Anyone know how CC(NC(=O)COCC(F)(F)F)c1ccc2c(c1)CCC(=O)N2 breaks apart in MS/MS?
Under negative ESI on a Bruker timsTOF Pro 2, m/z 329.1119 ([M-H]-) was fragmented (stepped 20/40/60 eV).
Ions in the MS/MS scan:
m/e,Abundance,Annotation
79.000,20,C2HF2O-
115.007,14,C4H2FNO2-
116.016,100,
146.060,10,C9H8NO-
172.077,36,C11H10NO-
199.087,21,C12H11N2O-
214.088,13,
261.105,23,C14H14FN2O2-
269.094,26,C15H13N2O3-
289.100,34,C15H14FN2O3-
309.106,34,C15H15F2N2O3-
329.112,31,C15H16F3N2O3-
